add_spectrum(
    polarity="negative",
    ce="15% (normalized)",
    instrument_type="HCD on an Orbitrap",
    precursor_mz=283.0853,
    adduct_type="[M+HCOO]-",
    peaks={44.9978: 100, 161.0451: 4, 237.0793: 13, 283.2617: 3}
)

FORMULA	C9H18O5S
CLASS	Organic oxygen compounds > Organooxygen compounds > Carbohydrates and carbohydrate conjugates
SMILES	CC(C)SC1OC(CO)C(O)C(O)C1O
NAME	IPTG
